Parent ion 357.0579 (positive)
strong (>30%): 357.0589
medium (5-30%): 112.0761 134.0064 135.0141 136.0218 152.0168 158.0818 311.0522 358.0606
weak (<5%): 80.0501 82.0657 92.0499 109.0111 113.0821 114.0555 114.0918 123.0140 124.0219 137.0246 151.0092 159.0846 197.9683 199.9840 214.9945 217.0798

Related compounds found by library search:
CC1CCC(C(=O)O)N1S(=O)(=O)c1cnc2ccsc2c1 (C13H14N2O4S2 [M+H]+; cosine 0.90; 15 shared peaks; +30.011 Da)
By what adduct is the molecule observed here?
[M+H]+
Theoretical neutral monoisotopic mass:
356.0501
Write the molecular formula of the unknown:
C14H16N2O5S2
Proposed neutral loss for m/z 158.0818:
C7H5NO2S2
Which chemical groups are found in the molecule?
carboxylic acid, methoxy, sulfonamide, pyridine, pyrrolidine, thiophene
Write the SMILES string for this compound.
COCC1(C(=O)O)CCCN1S(=O)(=O)c1cnc2ccsc2c1
Which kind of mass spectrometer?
Bruker timsTOF Pro 2
Energy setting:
20/40/60 eV combined
Collision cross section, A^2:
174.5
